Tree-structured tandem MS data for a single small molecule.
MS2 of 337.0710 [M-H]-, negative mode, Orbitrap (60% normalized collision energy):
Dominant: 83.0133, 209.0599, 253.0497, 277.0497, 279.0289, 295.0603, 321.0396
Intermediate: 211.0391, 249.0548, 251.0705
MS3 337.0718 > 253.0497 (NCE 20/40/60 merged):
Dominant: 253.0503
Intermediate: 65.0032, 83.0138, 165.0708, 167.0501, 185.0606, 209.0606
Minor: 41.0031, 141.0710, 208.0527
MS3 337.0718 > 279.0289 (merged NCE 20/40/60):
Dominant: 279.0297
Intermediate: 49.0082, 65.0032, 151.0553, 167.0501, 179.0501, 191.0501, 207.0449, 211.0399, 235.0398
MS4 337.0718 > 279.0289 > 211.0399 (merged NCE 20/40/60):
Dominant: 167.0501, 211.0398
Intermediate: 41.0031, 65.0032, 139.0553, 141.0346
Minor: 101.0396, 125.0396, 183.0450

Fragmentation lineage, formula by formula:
C19H13O6- -(C4H4O2)-> C15H9O4-
C19H13O6- -(C3H6O)-> C16H7O5- -(C3O2)-> C13H7O3-
{"formula": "C19H14O6", "smiles": "CC(=O)c1c(O)c(C(C)=O)c2oc(=O)cc(-c3ccccc3)c2c1O"}
